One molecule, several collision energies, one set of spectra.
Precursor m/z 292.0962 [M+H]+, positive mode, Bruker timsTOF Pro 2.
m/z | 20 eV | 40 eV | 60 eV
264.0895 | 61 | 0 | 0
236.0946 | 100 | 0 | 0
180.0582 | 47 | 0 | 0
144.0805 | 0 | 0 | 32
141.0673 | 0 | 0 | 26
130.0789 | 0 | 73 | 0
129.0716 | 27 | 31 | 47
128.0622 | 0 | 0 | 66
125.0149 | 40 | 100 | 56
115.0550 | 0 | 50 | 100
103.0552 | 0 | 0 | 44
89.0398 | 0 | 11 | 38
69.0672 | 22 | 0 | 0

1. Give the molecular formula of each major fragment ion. 180.0582 C10H11ClN+; 144.0805 C10H10N+; 130.0789 C10H10+; 129.0716 C10H9+; 128.0622 C10H8+; 125.0149 C7H6Cl+; 115.0550 C9H7+; 103.0552 C8H7+
2. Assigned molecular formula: C13H14ClN5O
3. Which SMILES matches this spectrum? O=C(Cn1cnnn1)N1CC(Cc2ccccc2Cl)C1
